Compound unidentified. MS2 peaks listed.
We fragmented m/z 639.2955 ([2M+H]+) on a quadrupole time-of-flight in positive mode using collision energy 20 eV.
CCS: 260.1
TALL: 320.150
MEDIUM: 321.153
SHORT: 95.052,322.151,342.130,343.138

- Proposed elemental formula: C18H17N5O
- Identify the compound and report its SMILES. CCn1ccc2cc(NC(=O)c3cnc4c(c3)ncn4C)ccc21
- Compound: N-(1-ethyl-1H-indol-5-yl)-3-methyl-3H-imidazo[4,5-b]pyridine-6-carboxamide
